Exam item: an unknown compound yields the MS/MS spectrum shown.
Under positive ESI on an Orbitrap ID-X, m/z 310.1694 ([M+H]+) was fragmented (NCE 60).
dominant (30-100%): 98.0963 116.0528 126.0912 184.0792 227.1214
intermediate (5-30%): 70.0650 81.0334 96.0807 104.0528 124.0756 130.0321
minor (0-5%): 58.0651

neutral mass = 309.1623
fragments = 227.1214 C11H19N2OS+; 184.0792 C9H14NOS+; 126.0912 C7H12NO+; 116.0528 C5H10NS+; 98.0963 C6H12N+
formula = C14H23N5OS
groups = amide, tertiary amine, thioether, piperidine
smiles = Cn1ncnc1CN1CCCC(C(=O)N2CCSCC2)C1
